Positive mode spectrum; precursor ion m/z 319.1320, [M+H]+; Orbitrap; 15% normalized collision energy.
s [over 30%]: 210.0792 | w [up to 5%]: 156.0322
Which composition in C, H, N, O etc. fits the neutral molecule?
C16H19ClN4O
Exercise: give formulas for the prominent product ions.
210.0792 C10H13ClN3+; 156.0322 C6H7ClN3+
Resolved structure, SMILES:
c1(C)cccc(OCC2CCCN(c3ncc(Cl)cn3)C2)n1
